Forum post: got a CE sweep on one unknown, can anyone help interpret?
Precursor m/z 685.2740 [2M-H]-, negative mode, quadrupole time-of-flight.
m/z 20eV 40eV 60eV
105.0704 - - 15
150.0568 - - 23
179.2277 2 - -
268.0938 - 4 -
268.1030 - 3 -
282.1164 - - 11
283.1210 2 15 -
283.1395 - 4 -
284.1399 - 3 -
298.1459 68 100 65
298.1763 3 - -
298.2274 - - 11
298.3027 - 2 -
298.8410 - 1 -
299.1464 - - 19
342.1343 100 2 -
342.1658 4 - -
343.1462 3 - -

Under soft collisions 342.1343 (C19H20NO5-) leads; under hard collisions 298.1459 (C18H20NO3-) leads.
1. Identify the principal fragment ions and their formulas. 342.1343 C19H20NO5-; 298.1459 C18H20NO3-; 282.1164 C17H16NO3-; 150.0568 C8H8NO2-; 105.0704 C8H9-
2. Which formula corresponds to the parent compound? C19H21NO5
3. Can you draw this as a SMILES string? COc1ccc(C(NC(=O)c2ccc(C)cc2C)C(=O)O)c(OC)c1
